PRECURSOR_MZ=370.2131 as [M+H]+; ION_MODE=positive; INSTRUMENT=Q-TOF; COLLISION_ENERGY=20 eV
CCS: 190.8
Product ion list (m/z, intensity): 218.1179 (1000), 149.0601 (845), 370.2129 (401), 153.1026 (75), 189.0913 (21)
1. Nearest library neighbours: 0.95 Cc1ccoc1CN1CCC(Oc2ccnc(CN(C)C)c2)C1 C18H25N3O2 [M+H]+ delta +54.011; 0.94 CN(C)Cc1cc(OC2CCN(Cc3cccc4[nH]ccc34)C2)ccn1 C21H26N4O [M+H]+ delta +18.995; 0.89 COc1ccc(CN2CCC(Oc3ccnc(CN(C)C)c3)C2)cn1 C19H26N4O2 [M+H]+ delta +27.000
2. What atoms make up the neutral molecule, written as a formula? C21H27N3O3
3. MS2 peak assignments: 218.1179 C13H16NO2+; 153.1026 C8H13N2O+; 149.0601 C9H9O2+
4. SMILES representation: CN(C)Cc1cc(OC2CCN(Cc3ccc4c(c3)OCCO4)C2)ccn1
